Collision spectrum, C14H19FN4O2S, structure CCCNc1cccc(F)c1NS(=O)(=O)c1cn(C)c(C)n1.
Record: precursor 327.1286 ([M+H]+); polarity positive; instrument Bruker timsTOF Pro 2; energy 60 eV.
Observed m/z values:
92.0496|26 = C6H6N+
95.0296|4 = C6H4F+
98.0404|7
110.0409|2 = C6H5FN+
111.0482|9
112.0560|72 = C6H7FN+
122.0405|2 = C7H5FN+
125.0510|10 = C6H6FN2+
126.0589|6
135.0484|5
137.0517|12 = C7H6FN2+
139.0672|100 = C7H8FN2+
Ion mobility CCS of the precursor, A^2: 171.6
